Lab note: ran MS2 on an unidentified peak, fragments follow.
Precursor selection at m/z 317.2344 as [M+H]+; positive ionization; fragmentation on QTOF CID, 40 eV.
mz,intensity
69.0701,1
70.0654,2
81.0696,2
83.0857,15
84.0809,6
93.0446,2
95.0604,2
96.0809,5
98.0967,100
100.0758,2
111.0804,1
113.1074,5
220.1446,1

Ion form [M+H]+; neutral M computed as 317.2344 - 1.0073 = 316.2271.
Mass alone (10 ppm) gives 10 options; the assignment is C18H28N4O, error +2.6 ppm, RDBE 7.
Going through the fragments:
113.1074 C6H13N2+, loss of C12H16N2O
98.0967 C6H12N+, loss of C12H17N3O
96.0809 C6H10N+, loss of C12H19N3O
84.0809 C5H10N+, loss of C13H19N3O
83.0857 C6H11+, loss of C12H18N4O
Explained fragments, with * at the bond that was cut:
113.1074 *N(*)C1CCCNCC1
98.0967 *C1CCCNCC1
96.0809 *C1CCCNCC1
84.0809 *CCCNCC*
Identified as n1cncc(CN(C(=O)CC2CCCC2)C2CCCNCC2)c1 (molecular formula C18H28N4O).
